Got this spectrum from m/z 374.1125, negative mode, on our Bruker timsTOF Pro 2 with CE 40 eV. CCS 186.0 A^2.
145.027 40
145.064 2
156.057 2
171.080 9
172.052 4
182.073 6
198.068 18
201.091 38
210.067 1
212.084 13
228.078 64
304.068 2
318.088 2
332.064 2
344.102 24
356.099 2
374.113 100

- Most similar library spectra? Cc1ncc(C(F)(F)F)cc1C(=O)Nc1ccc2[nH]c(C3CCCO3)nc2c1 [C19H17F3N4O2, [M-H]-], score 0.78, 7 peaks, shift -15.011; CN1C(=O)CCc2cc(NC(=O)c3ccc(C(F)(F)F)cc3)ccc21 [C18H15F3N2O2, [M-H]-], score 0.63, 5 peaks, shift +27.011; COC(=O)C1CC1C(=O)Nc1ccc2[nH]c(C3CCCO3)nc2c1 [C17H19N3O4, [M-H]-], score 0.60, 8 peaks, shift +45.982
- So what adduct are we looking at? [M-H]-
- Predicted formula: C19H16F3N3O2
- Major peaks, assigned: 344.102 C18H13F3N3O-, 228.078 C12H10N3O2-, 145.027 C7H4F3-
- Structure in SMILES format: O=C(Nc1ccc2[nH]c(C3CCCO3)nc2c1)c1ccccc1C(F)(F)F
